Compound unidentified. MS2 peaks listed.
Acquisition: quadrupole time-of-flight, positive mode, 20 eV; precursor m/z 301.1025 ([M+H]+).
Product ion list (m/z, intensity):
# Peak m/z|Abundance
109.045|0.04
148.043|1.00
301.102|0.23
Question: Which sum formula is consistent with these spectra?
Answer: C13H17FN2O3S
Question: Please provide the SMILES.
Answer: O=S1(=O)CCN(CC(=O)NCc2ccccc2F)CC1
